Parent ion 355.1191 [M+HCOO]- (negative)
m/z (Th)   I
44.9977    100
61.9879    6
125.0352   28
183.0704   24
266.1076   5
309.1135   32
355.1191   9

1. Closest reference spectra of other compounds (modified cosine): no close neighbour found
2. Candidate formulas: C12H18N6O2S (-1.0 ppm), C10H12F2N10 (-1.8 ppm), C17H20F2OS (+1.9 ppm), C20H14N4 (-3.1 ppm); 19 CHNOPSFCl formulas within 5 ppm
3. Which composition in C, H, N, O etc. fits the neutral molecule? C12H18N6O2S
4. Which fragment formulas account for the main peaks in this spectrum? 309.1135 C12H17N6O2S-; 266.1076 C11H16N5OS-; 183.0704 C7H11N4S-; 125.0352 C5H5N2O2-
5. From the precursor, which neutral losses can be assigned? CH2O2 (formic acid from the adduct) to 309.1135
6. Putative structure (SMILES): Cc1nsc(N2CCN(C(=O)C3(NC(N)=O)CC3)CC2)n1
7. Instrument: Orbitrap ID-X
8. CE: 15% (normalized)
